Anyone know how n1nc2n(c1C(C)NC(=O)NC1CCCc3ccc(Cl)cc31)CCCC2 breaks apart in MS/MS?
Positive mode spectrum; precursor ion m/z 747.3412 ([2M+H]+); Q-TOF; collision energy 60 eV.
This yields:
124.088 23 C6H10N3+
150.104 33
165.048 3 C10H10Cl+
167.130 62 C8H15N4+
193.109 60
210.136 10
374.175 100 C19H25ClN5O+
CCS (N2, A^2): 259.7
